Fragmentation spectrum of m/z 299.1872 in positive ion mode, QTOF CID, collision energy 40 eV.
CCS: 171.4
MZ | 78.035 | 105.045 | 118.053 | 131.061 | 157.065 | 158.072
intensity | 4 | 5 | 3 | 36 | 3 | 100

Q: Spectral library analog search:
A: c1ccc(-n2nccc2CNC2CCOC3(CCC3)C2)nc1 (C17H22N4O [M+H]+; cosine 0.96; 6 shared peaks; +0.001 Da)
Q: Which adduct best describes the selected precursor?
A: [M+H]+
Q: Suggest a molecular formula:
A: C17H22N4O
Q: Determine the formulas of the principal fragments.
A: 158.072 C9H8N3+; 131.061 C8H7N2+; 118.053 C7H6N2+; 105.045 C6H5N2+; 78.035 C5H4N+
Q: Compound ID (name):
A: 2-cyclopropyl-N-{[1-(pyridin-2-yl)-1H-pyrazol-5-yl]methyl}oxan-4-amine
Q: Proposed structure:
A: c1ccc(-n2nccc2CNC2CCOC(C3CC3)C2)nc1
